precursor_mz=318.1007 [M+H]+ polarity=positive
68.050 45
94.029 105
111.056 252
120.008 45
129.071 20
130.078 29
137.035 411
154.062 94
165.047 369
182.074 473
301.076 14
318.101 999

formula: C16H16ClN3O2
fragments: 182.074 C10H13ClN+; 165.047 C10H10Cl+; 137.035 C6H5N2O2+; 120.008 C6H2NO2+; 111.056 C5H7N2O+; 94.029 C5H4NO+; 68.050 C4H6N+
smiles: NC(=O)c1c[nH]c(C(=O)NCC2(c3cccc(Cl)c3)CC2)c1
instrument: Bruker timsTOF Pro 2
collision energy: 20 eV
ccs: 173.6
